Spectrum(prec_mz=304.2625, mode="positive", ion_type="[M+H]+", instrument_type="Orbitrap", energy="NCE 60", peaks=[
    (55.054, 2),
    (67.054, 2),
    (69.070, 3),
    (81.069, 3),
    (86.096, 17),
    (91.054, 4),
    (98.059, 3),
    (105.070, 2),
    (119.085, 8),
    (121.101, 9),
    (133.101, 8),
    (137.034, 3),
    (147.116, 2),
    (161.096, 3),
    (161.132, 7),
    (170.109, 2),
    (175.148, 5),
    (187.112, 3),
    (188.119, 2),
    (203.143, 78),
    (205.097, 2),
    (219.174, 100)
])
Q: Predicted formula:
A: C20H33NO
Q: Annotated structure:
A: CC(C)(C)c1cc(CN2CCCCC2)cc(C(C)(C)C)c1O
